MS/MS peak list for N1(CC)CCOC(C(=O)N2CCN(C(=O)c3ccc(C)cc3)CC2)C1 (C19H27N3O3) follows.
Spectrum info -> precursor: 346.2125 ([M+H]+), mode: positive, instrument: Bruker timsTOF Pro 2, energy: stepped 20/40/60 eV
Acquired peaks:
346.2138|100 "C19H28N3O3+"
119.0497|52 "C8H7O+"
114.0919|36 "C6H12NO+"
91.0550|17 "C7H7+"
84.0815|17 "C5H10N+"
86.0973|5 "C5H12N+"
